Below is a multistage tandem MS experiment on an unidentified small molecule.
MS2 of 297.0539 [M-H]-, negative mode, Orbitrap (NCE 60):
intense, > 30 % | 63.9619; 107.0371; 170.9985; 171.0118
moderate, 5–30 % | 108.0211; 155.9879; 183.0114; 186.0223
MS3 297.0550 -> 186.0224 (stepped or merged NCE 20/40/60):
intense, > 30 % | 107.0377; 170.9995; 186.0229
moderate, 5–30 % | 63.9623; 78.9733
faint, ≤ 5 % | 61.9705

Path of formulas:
C12H13N2O5S- -(C5H5NO2)-> C7H8NO3S-
- Neutral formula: C12H14N2O5S
- Suggested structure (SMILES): C1(=O)CCC(NS(=O)(=O)c2ccc(OC)cc2)C(=O)N1
